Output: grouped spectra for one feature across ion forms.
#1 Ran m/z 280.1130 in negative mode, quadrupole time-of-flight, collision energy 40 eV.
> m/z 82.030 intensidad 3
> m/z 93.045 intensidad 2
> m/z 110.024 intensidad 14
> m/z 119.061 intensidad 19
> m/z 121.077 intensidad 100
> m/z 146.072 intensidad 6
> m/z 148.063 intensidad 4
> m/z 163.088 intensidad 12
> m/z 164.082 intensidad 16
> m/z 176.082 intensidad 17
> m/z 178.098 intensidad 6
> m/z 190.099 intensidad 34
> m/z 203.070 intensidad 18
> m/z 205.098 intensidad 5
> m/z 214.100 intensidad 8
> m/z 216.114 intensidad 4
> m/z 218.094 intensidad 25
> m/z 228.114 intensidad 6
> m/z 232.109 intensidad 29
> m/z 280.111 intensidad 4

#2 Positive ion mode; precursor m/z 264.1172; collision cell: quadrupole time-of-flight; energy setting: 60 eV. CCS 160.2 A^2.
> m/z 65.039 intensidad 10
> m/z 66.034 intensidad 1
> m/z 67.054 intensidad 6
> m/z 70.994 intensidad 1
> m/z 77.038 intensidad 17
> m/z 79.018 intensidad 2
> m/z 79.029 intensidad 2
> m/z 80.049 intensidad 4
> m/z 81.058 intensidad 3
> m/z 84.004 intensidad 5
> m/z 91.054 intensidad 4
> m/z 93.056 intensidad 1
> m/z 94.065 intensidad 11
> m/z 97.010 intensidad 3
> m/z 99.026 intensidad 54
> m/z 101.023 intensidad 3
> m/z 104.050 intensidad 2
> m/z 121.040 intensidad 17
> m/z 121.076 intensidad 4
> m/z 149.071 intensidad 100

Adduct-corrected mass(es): 281.1203 from 280.1130 as [M-H]-; 281.1205 from 264.1172 as [M+H-H2O]+.
{"formula": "C13H19N3O2S", "fragments": "from the [M-H]- precursor, 232.109 C12H14N3O2-, 218.094 C11H12N3O2-, 190.099 C10H12N3O-, 121.077 C7H9N2-, 119.061 C7H7N2-", "name": "N-[(3-hydroxythiolan-3-yl)methyl]-4,5,6,7-tetrahydro-2H-indazole-3-carboxamide", "smiles": "O=C(NCC1(O)CCSC1)c1[nH]nc2c1CCCC2"}
